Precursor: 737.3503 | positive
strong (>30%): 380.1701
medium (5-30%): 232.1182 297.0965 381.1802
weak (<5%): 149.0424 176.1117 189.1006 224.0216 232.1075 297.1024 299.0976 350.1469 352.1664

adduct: [2M+Na]+
formula: C18H23N5O3
groups: amide, secondary amine, benzene ring, piperidine
name: N-[1-(1,3-dioxaindan-5-yl)ethyl]-5-methyl-1-(piperidin-4-yl)-1H-1,2,3-triazole-4-carboxamide
smiles: Cc1c(C(=O)NC(C)c2ccc3c(c2)OCO3)nnn1C1CCNCC1
instrument: Bruker timsTOF Pro 2
collision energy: 60 eV
ccs: 278.5
